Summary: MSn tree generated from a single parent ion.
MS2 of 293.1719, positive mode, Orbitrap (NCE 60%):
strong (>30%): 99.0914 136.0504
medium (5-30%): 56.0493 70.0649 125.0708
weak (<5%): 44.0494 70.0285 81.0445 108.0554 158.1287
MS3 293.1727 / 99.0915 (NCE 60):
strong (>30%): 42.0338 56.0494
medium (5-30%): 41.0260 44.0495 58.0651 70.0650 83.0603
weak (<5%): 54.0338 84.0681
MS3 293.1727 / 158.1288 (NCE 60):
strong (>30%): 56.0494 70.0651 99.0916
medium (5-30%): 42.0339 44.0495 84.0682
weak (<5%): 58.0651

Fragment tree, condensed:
C13H21N6O2+, minus C8H10N4O2 gives C5H11N2+
C13H21N6O2+, minus C6H5N3O gives C7H16N3O+
- Fragmented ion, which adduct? [M+H]+
- what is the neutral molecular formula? C13H20N6O2
- Annotated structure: CNC(=O)CN1CCN(C(=O)Nc2ccnnc2C)CC1
